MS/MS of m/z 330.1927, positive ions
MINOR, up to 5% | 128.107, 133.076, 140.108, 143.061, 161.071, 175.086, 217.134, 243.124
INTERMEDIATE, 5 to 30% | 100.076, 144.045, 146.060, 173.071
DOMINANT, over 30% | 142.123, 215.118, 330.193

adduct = [M+H]+
formula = C17H23N5O2
fragments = 215.118 C13H15N2O+, 142.123 C8H16NO+, 100.076 C5H10NO+
diagnostic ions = 100.076 = methylene-morpholinium
smiles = c1(-n2ccnn2)ccccc1C(=O)NCC(C)CN1CCOCC1
instrument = Bruker timsTOF Pro 2
collision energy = 20 eV
ccs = 172.0
